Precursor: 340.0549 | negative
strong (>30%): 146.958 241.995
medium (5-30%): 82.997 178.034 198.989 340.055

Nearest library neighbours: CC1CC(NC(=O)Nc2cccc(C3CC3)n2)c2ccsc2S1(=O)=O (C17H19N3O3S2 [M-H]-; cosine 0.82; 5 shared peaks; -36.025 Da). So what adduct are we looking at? [M-H]-. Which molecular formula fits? C12H15N5O3S2. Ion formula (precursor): C12H14N5O3S2-. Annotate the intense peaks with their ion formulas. 241.995 C9H8NO3S2-; 198.989 C8H7O2S2-; 178.034 C9H8NOS-; 146.958 C4H3O2S2-; 82.997 C4H3S-. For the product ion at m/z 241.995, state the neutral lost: C3H6N4. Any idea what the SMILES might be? CC1CC(NC(=O)Nc2cn(C)nn2)c2ccsc2S1(=O)=O. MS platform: Bruker timsTOF Pro 2. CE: 20 eV. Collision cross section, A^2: 177.8.
